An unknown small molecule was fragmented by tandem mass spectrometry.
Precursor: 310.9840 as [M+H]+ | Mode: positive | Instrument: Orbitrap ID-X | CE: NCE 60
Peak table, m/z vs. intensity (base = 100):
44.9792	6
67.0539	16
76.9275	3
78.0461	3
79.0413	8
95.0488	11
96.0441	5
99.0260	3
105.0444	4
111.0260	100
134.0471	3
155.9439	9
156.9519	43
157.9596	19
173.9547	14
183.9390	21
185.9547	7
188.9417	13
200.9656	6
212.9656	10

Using [M+H]+, the arithmetic 310.9840 - 1.0073 gives 309.9767 Da for M.
Elemental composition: C12H11BrN2OS, -2.7 ppm, RDBE 8.
Annotated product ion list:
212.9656 C7H6BrN2O+, loss of C5H6S
183.9390 C6H3BrNO+, loss of C6H9NS
157.9596 C5H5BrN+, loss of C7H7NOS
156.9519 C5H4BrN+, loss of C7H8NOS
111.0260 C6H7S+, loss of C6H5BrN2O
Q: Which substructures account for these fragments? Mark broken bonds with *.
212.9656 *CNC(=O)c1cncc(Br)c1
183.9390 *C(=O)c1cncc(Br)c1
157.9596 *c1cncc(Br)c1
156.9519 *c1cncc(Br)c1
Identified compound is 5-bromo-N-[2-(2-thienyl)ethyl]nicotinamide; C12H11BrN2OS; C(Cc1cccs1)NC(=O)c1cncc(Br)c1
